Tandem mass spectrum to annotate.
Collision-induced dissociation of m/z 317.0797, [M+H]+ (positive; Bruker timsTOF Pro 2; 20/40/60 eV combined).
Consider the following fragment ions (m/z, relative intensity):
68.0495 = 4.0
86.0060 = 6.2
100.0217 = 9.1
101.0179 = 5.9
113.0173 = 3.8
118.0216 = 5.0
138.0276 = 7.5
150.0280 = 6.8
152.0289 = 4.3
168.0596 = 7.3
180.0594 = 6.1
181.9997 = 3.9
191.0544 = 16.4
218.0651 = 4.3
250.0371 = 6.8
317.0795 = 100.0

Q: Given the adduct [M+H]+, what is the neutral mass? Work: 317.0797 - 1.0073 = 316.0724 Da.
For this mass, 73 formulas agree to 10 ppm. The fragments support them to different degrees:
C8H12F4N6OS -1.6 ppm, 100%
C11H11F3N6S +2.0 ppm, 100%
C13H17FN2O2S2 +2.8 ppm, 100%
C8H9F5N6O2 +5.4 ppm, 96%
Tie-break: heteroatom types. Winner C11H11F3N6S (+2.0 ppm, RDBE 8); runner-up C8H12F4N6OS needs more element kinds.
Explaining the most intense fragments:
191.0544 C6H6F3N4+, loss of C5H6N2S
180.0594 C8H10N3S+, loss of C3H2F3N3
168.0596 C7H10N3S+, loss of C4H2F3N3
150.0280 C4H3F3N3+, loss of C7H9N3S
138.0276 C3H3F3N3+, loss of C8H9N3S
Formula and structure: C11H11F3N6S; FC(F)(F)c1nnc2n1CCN(c1nc(C3CC3)ns1)C2
